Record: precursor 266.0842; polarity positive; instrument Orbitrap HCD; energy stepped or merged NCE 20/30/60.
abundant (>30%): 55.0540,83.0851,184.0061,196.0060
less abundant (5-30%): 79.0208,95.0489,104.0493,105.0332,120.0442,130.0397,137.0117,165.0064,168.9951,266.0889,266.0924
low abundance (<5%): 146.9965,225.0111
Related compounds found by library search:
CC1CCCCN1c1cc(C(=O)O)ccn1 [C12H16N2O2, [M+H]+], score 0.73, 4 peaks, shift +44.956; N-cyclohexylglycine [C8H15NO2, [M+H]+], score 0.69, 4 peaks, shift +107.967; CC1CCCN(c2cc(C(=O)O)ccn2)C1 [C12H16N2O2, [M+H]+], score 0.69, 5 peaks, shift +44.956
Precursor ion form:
[M+H-H2O]+
Candidate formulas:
C6H12ClF2N9 (+0.9 ppm), C13H17NO4S (-1.2 ppm), C14H10FN5O (+1.9 ppm), C12H15FN3O2P (-3.9 ppm); 12 CHNOPSFCl formulas within 5 ppm
Based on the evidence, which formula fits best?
C13H17NO4S
Which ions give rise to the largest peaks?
196.0060 C8H6NO3S+; 184.0061 C7H6NO3S+; 168.9951 C7H5O3S+; 105.0332 C7H5O+; 95.0489 C6H7O+; 83.0851 C6H11+; 55.0540 C4H7+
Structure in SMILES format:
CC1CCCCN1S(=O)(=O)c1ccccc1C(=O)O
